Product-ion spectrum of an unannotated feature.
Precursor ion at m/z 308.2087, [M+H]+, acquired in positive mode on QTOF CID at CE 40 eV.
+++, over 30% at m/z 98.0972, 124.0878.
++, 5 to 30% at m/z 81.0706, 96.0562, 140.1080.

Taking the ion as [M+H]+, the neutral mass is 308.2087 - 1.0073 = 307.2014 Da.
Accurate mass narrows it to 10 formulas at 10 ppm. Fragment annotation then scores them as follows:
C15H25N5O2 +1.9 ppm, 100%
C10H23F2N9 -9.8 ppm, 95%
C13H24F3N5 +9.9 ppm, 95%
Unlike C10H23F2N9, C15H25N5O2 can explain m/z 140.1080, namely as C8H14NO+.
C15H25N5O2 (+1.9 ppm, RDBE 6) gives the best fit to the product ions.
Product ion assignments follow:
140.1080 C8H14NO+, loss of C7H12N4O
124.0878 C6H10N3+, loss of C9H16N2O2
98.0972 C6H12N+, loss of C9H14N4O2
96.0562 C4H6N3+, loss of C11H20N2O2
81.0706 C6H9+, loss of C9H17N5O2
Substructure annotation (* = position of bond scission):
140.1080 *C(CC1CCC1)NC(C)=O
124.0878 *Cc1nn(CC)nc1C
98.0972 *NC(*)CC1CCC1
81.0706 *C(*)CC1CCC1
Result: (2R)-3-cyclobutyl-2-acetamido-N-[(2-ethyl-5-methyl-2H-1,2,3-triazol-4-yl)methyl]propanamide | C15H25N5O2 | CCn1nc(C)c(CNC(=O)C(CC2CCC2)NC(C)=O)n1
